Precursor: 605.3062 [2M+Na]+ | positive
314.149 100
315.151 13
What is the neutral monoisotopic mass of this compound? 291.1583. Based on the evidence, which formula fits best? C15H21N3O3. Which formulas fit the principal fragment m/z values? 314.149 C15H21N3NaO3+. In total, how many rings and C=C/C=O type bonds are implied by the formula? 7. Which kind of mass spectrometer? Bruker timsTOF Pro 2. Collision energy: 20/40/60 eV combined. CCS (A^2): 262.7.
